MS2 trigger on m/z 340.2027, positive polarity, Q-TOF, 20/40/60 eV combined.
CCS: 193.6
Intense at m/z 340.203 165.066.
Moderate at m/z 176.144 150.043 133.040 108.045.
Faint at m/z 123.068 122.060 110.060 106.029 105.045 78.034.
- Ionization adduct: [M+H]+
- Which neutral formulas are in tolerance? C12H27ClFN7O (+1.4 ppm), C20H25N3O2 (+2.2 ppm), C10H23F2N9O2 (+3.4 ppm), C13H30FN5S2 (+8.1 ppm); 29 CHNOPSFCl formulas within 10 ppm
- Neutral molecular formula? C20H25N3O2
- Peak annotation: 176.144 C12H18N+; 165.066 C8H9N2O2+; 150.043 C7H6N2O2+; 133.040 C7H5N2O+; 108.045 C6H6NO+
- Proposed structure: c1(CNC(=O)N2CCC(c3ccccc3C)CC2)ccc(OC)nc1
